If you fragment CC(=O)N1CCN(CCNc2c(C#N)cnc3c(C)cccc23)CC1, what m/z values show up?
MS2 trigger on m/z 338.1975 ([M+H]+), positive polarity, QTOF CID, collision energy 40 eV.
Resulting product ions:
Peak m/z	I %
113.1076	100
155.1184	55
112.0758	49
70.0653	9
84.0806	5
210.1025	5
169.0774	3
98.0839	2
